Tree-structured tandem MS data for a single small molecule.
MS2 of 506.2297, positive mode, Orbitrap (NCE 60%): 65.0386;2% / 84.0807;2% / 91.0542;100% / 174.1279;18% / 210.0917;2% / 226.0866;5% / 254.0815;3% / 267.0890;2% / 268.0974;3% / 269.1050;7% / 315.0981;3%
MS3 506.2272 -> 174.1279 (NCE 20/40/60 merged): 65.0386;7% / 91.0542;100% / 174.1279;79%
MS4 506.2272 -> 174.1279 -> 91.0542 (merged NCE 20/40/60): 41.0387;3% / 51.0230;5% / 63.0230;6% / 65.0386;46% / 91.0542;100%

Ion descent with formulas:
C28H32N3O6+ -(C16H16N2O6)-> C12H16N+ -(C5H9N)-> C7H7+
Determine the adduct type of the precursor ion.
[M+H]+
Proposed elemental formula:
C28H31N3O6
Class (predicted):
Piperidines / Benzylpiperidines
Molecular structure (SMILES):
COC(=O)C1=C(C)NC(C)=C(C(=O)OC2CCCN(Cc3ccccc3)C2)C1c1cccc([N+](=O)[O-])c1
What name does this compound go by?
Benidipine
